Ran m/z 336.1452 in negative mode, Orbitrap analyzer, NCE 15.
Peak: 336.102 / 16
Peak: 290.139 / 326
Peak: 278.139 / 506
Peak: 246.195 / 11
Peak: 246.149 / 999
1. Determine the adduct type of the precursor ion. [M+HCOO]-
2. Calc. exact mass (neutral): 291.1471
3. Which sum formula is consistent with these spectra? C16H21NO4
4. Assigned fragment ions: 290.139 C16H20NO4-; 278.139 C15H20NO4-; 246.149 C15H20NO2-
5. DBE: 7
6. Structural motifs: carboxylic acid; amide; methoxy; benzene ring
7. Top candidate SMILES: COC1CCCCC1NC(=O)c1cccc(CC(=O)O)c1
